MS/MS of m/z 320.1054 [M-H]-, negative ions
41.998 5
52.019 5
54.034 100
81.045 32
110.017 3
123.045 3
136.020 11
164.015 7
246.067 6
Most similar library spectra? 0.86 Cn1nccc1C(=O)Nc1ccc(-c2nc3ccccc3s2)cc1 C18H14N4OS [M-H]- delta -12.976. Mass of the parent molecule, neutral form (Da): 321.1125. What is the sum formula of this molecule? C15H16FN3O4. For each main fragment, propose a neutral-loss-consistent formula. 81.045 C4H5N2-, 54.034 C3H4N-, 52.019 C3H2N-, 41.998 CNO-. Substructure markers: 41.998 = cyanate. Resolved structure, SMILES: COc1ccc(C(C)NC(=O)c2c(C(=O)O)cnn2C)cc1F. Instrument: Orbitrap ID-X. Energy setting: NCE 60.
